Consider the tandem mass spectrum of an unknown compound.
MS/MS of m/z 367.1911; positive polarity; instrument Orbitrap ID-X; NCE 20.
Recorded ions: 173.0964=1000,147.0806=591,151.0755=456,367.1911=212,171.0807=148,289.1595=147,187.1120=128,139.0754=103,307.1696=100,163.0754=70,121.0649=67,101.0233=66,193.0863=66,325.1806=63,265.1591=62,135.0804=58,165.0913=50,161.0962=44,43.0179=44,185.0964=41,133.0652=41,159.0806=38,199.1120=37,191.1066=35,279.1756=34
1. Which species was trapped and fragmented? [M+H]+
2. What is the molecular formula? C23H26O4
3. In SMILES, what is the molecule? CC(=O)OCC(=O)C1=CCC2C3CCC4=CC(=O)C=CC4(C)C3=CCC12C
